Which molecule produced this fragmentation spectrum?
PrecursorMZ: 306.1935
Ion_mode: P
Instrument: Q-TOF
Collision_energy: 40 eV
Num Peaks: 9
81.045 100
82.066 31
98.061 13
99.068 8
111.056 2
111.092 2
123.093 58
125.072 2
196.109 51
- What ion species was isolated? [M+H]+
- What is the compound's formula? C15H23N5O2
- What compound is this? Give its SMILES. CC(C)n1ccnc1CN1CC(O)C(Oc2cnn(C)c2)C1
